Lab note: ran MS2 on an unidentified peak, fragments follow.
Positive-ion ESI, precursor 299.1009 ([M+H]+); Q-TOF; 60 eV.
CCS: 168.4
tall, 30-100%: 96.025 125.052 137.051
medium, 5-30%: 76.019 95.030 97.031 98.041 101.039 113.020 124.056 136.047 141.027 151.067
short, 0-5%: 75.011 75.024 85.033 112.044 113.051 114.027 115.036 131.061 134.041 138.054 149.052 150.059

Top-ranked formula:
C14H13F3N2O2
Suggested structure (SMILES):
OC(CNc1ccc(F)cn1)COc1ccc(F)c(F)c1
